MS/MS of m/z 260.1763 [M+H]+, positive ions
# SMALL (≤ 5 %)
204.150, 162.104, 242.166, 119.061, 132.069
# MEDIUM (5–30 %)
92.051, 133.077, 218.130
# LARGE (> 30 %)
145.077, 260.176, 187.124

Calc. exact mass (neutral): 259.1685. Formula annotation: C15H21N3O. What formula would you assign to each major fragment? 218.130 C12H16N3O+, 204.150 C12H18N3+, 187.124 C12H15N2+, 162.104 C9H12N3+, 145.077 C9H9N2+, 133.077 C8H9N2+. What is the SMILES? CCC(=O)NCCc1nc2ccccc2n1C(C)C. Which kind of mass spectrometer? Bruker timsTOF Pro 2. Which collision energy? stepped 20/40/60 eV. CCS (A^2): 162.0.
